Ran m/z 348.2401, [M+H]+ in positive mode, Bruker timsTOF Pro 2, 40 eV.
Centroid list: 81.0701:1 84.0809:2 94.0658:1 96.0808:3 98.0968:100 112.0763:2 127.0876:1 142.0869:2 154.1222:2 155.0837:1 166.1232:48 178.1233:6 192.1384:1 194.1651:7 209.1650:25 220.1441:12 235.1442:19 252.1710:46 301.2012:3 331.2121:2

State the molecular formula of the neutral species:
C18H29N5O2
Proposed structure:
Cc1cc(C)n(CC2CCCCN2C(=O)C2CCCN(C(N)=O)C2)n1
Structure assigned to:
3-{2-[(3,5-dimethyl-1H-pyrazol-1-yl)methyl]piperidine-1-carbonyl}piperidine-1-carboxamide
